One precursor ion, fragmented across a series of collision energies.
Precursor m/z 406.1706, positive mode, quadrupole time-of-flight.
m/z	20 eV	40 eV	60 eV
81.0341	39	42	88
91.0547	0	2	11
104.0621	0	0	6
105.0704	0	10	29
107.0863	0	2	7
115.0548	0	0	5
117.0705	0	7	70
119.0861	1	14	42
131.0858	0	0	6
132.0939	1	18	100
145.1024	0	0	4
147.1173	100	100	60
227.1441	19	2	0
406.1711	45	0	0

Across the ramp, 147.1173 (C11H15+) is the base peak at the low end and 132.0939 (C10H12+) at the high end.
What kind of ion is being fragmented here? [M+H]+
Top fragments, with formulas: 147.1173 C11H15+, 132.0939 C10H12+, 119.0861 C9H11+, 117.0705 C9H9+, 91.0547 C7H7+, 81.0341 C5H5O+
Formula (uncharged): C22H23N5OS
Connectivity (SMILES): n1ccnc(-c2nnc(SCc3ccc(C(C)(C)C)cc3)n2Cc2ccco2)c1
